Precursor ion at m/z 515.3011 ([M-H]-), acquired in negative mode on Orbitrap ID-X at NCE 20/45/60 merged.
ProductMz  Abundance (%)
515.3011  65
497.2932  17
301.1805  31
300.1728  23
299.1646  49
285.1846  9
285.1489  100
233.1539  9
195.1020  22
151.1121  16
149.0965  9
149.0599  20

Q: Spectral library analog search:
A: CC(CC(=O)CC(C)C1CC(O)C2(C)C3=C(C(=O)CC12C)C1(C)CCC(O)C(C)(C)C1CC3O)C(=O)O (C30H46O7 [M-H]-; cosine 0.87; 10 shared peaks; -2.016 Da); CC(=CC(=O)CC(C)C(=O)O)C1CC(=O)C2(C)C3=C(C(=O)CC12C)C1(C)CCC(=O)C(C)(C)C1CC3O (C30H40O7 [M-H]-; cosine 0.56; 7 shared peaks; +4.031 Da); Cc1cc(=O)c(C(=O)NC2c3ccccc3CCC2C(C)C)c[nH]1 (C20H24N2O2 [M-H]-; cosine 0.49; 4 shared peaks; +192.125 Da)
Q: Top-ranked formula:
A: C30H44O7
Q: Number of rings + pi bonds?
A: 9
Q: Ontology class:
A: Lipids and lipid-like molecules > Prenol lipids > Triterpenoids
Q: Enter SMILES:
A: CC(CC(=O)CC(C)C1CC(O)C2(C)C3=C(C(=O)CC12C)C1(C)CCC(=O)C(C)(C)C1CC3O)C(=O)O
Q: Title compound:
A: Ganoderic acid A
Q: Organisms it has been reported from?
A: Ganoderma lucidum, Ganoderma sinense
